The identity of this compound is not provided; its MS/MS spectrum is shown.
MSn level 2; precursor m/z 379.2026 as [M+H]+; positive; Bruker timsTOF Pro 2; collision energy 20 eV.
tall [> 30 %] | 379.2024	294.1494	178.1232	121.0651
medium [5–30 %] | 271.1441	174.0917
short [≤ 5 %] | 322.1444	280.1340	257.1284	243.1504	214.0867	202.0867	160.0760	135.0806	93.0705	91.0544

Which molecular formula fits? C23H26N2O3
Structure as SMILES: CCOc1cccc2[nH]cc(CC(=O)N(Cc3ccccc3OC)C3CC3)c12
Putative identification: N-cyclopropyl-2-(4-ethoxy-1H-indol-3-yl)-N-[(2-methoxyphenyl)methyl]acetamide
